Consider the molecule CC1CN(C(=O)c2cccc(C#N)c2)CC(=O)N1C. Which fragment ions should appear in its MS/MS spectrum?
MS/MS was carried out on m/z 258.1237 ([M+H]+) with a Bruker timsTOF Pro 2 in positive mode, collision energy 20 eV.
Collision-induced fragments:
large (above 30% of base peak): 130.0294. medium (5-30%): 201.1031 258.1250 72.0810. small (below 5%): 111.0920 102.0342.
